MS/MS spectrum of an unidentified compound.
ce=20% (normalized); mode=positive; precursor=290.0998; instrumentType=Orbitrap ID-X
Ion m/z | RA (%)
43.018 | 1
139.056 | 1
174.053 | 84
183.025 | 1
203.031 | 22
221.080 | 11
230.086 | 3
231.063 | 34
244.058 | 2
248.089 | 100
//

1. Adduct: [M+H]+
2. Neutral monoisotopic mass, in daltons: 289.0926
3. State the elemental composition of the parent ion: C13H15F3NO3+
4. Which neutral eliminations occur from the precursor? C2H2O (ketene) to 248.089
5. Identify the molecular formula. C13H14F3NO3
6. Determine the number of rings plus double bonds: 6
7. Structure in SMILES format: C(C)OC(=O)C(NC(C)=O)(c1ccccc1)C(F)(F)F
